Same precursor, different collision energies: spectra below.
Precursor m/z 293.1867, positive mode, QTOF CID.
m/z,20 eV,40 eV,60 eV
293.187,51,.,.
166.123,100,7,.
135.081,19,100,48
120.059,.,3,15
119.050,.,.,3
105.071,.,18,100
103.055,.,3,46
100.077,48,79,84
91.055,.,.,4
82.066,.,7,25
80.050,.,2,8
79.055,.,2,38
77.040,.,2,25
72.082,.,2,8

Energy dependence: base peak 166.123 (C10H16NO+) at low CE -> 105.071 (C8H9+) at high CE.
1. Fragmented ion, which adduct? [M+H]+
2. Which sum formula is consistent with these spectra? C16H24N2O3
3. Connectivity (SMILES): COc1ccccc1CCN(C)C(=O)C1NCCOC1C
